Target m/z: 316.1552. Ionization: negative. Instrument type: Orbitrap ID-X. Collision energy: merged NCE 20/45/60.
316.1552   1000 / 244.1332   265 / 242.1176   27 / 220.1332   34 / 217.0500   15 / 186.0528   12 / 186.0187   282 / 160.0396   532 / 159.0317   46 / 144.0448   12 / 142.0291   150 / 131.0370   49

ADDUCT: [M-H]-
CANDIDATE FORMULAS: C16H25F2NOS (0.0 ppm), C8H21F2N7O4 (+0.5 ppm), C18H23NO4 (-0.7 ppm), C9H22F3N7S (+4.8 ppm), C19H19N5 (-4.9 ppm); 17 CHNOPSFCl formulas within 5 ppm
FORMULA: C18H23NO4
GROUPS: ester, benzene ring, pyridine
SMILES: CCCCCCn1c(=O)c(C(=O)OCC)c(O)c2ccccc21
